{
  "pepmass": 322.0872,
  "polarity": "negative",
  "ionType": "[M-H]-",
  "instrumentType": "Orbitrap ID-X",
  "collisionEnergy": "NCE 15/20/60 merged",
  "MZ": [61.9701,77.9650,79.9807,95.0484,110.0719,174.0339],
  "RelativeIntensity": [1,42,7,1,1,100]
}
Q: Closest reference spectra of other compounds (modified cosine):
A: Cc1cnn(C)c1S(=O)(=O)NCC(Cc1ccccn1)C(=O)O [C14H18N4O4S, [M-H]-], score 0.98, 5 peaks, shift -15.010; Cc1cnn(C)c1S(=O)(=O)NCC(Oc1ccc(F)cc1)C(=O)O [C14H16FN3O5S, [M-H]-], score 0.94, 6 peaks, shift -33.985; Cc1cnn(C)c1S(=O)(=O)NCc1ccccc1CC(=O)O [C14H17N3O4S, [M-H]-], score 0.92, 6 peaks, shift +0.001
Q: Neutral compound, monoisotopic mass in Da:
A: 323.0940
Q: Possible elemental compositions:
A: C9H20F3N3O2S2 (-1.3 ppm), C14H17N3O4S (+1.5 ppm), C17H14ClN5 (+2.2 ppm), C13H19ClFNO5 (+2.8 ppm), C12H19FNO6P (+3.3 ppm); 35 CHNOPSFCl formulas within 5 ppm
Q: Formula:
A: C14H17N3O4S
Q: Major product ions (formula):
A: 174.0339 C5H8N3O2S-, 79.9807 H2NO2S-, 77.9650 NO2S-
Q: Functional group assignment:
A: carboxylic acid; sulfonamide; benzene ring; pyrazole
Q: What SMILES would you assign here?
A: Cc1cnn(C)c1S(=O)(=O)NCC(C(=O)O)c1ccccc1
